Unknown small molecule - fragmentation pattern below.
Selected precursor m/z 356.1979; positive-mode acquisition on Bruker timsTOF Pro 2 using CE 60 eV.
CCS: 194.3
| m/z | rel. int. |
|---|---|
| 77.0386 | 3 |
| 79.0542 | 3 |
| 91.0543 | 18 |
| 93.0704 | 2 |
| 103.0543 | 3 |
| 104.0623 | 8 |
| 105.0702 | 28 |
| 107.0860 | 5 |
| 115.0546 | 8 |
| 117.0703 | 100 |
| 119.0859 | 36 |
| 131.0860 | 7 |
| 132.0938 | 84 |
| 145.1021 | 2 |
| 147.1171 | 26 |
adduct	[M+H]+
formula	C20H25N3O3
groups	methoxy; carbamate; benzene ring
name	methyl 2-[(4-tert-butylphenyl)methyl]-3-oxo-2H,3H,5H,6H,7H,8H-pyrido[4,3-c]pyridazine-6-carboxylate
smiles	COC(=O)N1CCc2nn(Cc3ccc(C(C)(C)C)cc3)c(=O)cc2C1
